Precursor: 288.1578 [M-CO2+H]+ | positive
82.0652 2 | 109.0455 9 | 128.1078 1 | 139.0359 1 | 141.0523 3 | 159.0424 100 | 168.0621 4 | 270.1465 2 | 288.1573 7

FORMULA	C16H20F3NO3
FRAGMENTS	168.0621 C9H8F2N+, 159.0424 C8H6F3+
SMILES	C1CN(C(C(=O)O)c2ccccc2C(F)(F)F)CCC1(O)CC
INSTRUMENT	Bruker timsTOF Pro 2
COLLISION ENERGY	40 eV
CCS	158.0
